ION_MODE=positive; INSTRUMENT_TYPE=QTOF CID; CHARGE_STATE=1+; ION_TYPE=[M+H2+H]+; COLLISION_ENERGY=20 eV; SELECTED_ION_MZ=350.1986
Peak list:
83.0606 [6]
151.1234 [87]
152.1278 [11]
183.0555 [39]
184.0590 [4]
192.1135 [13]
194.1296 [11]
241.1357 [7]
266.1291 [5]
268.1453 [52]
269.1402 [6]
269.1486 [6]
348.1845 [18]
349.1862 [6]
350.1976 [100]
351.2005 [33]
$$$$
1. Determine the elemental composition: C20H21N5O
2. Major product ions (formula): 268.1453 C16H18N3O+, 183.0555 C11H7N2O+, 151.1234 C9H15N2+
3. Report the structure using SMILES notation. Cc1cnn(C2CCCN(C(=O)c3cc4ccccc4n3CC#N)C2)c1
